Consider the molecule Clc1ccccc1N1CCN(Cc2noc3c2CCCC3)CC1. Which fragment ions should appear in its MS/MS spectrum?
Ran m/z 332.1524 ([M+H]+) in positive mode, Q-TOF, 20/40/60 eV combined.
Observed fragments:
<5%: 70.066 [C4H8N+], 111.000 [C6H4Cl+], 154.043 [C8H9ClN+] | 5-30%: 138.011 [C7H5ClN+], 166.043 [C9H9ClN+], 194.061 | >30%: 209.085 [C11H14ClN2+], 332.154 [C18H23ClN3O+]
CCS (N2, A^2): 183.4
